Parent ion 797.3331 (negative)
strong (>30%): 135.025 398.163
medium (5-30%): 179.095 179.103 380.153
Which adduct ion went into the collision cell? [2M-H]-. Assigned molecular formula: C20H22FN5O3. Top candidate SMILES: CN(C)c1cc(N2CC(O)CC2CNC(=O)c2coc3cc(F)ccc23)ncn1. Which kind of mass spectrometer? Bruker timsTOF Pro 2. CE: 60 eV. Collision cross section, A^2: 266.7.
